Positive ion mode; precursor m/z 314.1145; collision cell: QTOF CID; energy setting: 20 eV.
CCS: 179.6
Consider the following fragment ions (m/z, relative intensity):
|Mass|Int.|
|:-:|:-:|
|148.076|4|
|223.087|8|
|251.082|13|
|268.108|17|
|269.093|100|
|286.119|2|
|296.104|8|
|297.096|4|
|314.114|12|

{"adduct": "[M+H]+", "neutral_mass": "313.1063", "precursor_ion": "C16H16N3O4+", "fragments": "296.104 C16H14N3O3+, 269.093 C15H13N2O3+, 268.108 C15H14N3O2+, 251.082 C15H11N2O2+, 223.087 C14H11N2O+, 148.076 C9H10NO+", "neutral_losses": "H2O (water) to 296.104, CH3NO (formamide (or NH3 + CO)) to 269.093, CH2O2 (formic acid (or H2O + CO)) to 268.108", "formula": "C16H15N3O4", "rdbe": "11", "groups": "carboxylic acid; amide; benzene ring; pyridine", "smiles": "C(N)(=O)C(C)(NC(=O)c1ccc(C(=O)O)nc1)c1ccccc1"}
